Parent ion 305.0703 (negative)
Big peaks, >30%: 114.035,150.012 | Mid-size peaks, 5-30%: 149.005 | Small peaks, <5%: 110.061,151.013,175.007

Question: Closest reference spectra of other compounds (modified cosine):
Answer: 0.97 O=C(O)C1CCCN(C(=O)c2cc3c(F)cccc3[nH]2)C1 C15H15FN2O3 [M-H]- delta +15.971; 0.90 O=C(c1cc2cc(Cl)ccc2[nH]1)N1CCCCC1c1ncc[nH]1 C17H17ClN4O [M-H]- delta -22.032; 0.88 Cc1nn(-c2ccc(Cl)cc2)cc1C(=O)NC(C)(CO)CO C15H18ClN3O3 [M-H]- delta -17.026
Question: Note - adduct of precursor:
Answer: [M-H]-
Question: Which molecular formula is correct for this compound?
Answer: C15H15ClN2O3
Question: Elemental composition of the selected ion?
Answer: C15H14ClN2O3-
Question: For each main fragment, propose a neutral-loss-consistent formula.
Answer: 175.007 C9H4ClN2-; 150.012 C8H5ClN-; 149.005 C8H4ClN-; 114.035 C8H4N-; 110.061 C6H8NO-
Question: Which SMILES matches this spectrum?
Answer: O=C(O)C1CCCN(C(=O)c2cc3cc(Cl)ccc3[nH]2)C1
Question: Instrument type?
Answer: Bruker timsTOF Pro 2
Question: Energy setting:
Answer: 60 eV
Question: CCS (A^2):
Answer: 169.5
